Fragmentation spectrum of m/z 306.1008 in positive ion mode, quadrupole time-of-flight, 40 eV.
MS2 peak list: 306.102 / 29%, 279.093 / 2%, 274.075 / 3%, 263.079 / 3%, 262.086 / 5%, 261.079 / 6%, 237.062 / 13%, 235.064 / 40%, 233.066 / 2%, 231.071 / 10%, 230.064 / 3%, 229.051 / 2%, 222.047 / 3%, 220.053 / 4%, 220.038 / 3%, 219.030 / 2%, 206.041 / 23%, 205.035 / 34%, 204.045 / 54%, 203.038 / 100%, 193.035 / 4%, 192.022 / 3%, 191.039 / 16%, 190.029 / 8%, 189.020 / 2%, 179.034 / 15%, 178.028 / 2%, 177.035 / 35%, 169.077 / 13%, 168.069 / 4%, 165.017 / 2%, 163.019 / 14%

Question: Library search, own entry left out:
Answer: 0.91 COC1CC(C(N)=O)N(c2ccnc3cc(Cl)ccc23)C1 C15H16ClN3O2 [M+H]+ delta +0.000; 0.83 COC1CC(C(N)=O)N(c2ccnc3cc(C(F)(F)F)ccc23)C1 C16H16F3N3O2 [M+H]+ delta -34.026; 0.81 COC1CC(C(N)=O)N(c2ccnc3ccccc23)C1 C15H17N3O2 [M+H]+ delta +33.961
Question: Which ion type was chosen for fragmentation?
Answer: [M+H]+
Question: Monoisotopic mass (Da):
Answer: 305.0931
Question: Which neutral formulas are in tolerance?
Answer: C15H16ClN3O2 (+1.4 ppm), C10H17Cl2N7 (+4.2 ppm), C8H18F2N3O5P (-5.5 ppm), C18H12FN3O (-9.6 ppm); 50 CHNOPSFCl formulas within 10 ppm
Question: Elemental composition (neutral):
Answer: C15H16ClN3O2
Question: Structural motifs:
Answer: amide, methoxy, benzene ring, pyridine, pyrrolidine, aryl chloride
Question: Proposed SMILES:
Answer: COC1CC(C(N)=O)N(c2ccnc3ccc(Cl)cc23)C1
Question: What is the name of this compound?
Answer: (2S,4S)-1-(6-chloroquinolin-4-yl)-4-methoxypyrrolidine-2-carboxamide
